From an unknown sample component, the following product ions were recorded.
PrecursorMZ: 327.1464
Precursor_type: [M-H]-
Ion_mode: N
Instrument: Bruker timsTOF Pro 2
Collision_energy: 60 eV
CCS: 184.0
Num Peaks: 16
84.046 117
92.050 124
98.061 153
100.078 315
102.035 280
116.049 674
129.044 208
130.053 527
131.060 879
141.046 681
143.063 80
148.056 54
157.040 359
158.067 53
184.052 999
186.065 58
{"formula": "C17H20N4O3", "smiles": "O=C(CN1CCCCC(O)C1=O)Nc1cnn(-c2ccccc2)c1"}
